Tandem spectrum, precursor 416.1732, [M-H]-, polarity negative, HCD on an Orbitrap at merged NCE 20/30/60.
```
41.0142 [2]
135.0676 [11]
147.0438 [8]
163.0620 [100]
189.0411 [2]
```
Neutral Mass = 417.1801
Candidate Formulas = C16H28F4N3O3P (+0.1 ppm), C15H25ClFN9O2 (+0.2 ppm), C17H37Cl2N3S2 (-0.3 ppm), C23H23N5O3 (+0.9 ppm), C14H29ClFN5O6 (+3.4 ppm); 55 CHNOPSFCl formulas within 5 ppm
Formula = C23H23N5O3
Smiles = C(NC(=O)NCc1nc(-c2ccco2)n[nH]1)(c1ccc(C)cc1)c1ccc(OC)cc1
